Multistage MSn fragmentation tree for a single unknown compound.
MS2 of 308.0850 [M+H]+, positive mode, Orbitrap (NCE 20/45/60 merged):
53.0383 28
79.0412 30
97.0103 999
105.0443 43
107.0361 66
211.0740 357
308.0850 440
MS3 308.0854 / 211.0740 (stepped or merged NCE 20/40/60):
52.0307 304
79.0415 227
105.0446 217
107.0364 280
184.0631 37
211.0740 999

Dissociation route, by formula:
C17H14N3OS+, minus C5H5S gives C12H9N3O+
formula: C17H13N3OS
smiles: c1cncc(-c2nc3cc(NCc4cccs4)ccc3o2)c1
name: 2-(pyridin-3-yl)-N-(thiophen-2-ylmethyl)-1,3-benzoxazol-5-amine
